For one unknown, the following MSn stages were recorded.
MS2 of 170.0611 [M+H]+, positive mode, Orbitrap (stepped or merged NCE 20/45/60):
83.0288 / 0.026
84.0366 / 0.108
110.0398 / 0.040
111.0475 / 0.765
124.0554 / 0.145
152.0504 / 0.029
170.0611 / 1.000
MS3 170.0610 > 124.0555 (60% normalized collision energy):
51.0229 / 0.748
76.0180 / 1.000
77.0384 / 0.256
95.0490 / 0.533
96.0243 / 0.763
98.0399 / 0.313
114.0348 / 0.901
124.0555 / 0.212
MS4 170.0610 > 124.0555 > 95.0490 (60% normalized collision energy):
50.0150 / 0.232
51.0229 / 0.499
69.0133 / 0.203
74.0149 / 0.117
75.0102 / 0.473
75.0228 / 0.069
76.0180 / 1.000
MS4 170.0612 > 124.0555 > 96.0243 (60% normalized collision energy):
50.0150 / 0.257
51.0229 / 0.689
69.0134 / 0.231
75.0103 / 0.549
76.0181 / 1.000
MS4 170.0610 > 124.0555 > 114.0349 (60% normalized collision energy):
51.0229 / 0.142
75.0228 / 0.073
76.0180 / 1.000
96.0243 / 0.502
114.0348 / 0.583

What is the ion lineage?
C8H9FNO2+ -(CH2O2)-> C7H7FN+ -(C2H4)-> C5H3FN+
Which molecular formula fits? C8H8FNO2. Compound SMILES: O=C(O)CCc1cncc(F)c1.
